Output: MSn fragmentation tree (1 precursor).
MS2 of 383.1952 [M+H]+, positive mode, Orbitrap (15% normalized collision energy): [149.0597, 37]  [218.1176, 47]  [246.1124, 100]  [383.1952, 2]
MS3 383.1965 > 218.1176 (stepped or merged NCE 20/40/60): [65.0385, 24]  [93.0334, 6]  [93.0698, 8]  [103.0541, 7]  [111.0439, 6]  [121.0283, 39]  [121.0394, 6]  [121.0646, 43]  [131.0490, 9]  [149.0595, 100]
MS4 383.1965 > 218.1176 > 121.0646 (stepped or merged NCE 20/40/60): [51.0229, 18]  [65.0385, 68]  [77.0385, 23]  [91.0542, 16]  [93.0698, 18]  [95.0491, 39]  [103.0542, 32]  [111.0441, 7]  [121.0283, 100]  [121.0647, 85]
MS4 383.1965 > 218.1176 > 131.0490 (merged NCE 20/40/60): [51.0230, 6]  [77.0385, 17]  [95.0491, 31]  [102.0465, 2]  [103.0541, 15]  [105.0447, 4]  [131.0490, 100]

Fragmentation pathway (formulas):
C22H27N2O4+ -(C9H11NO2)-> C13H16NO2+ -(C5H7NO)-> C8H9O+
C22H27N2O4+ -(C9H11NO2)-> C13H16NO2+ -(C4H9NO)-> C9H7O+
From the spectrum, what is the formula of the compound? C22H26N2O4
Propose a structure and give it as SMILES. CCOc1ccccc1C(=O)N1CCCC1C(=O)NCCc1ccc(O)cc1
